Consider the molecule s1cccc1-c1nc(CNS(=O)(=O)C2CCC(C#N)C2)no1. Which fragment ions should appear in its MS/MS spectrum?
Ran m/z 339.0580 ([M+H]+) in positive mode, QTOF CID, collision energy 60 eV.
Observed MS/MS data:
67.054 = 5 = C5H7+
82.995 = 8 = C4H3S+
110.990 = 100 = C5H3OS+
135.014 = 6
138.012 = 5
152.064 = 3
Ion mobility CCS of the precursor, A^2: 179.0
